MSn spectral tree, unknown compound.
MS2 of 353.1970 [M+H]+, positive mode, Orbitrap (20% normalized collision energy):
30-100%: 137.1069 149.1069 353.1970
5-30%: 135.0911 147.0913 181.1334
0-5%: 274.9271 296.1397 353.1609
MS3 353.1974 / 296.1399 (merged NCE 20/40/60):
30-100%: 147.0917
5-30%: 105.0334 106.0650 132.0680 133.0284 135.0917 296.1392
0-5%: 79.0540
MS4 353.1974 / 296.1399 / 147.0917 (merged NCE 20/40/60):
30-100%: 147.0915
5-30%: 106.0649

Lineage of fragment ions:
C20H25N4O2+, minus C3H7N gives C17H18N3O2+, minus C8H7NO2 gives C9H11N2+
- Formula: C20H24N4O2
- Structure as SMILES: Cn1nc2c(c1CNC(=O)c1cccc(C(=O)NC3CC3)c1)CCCC2
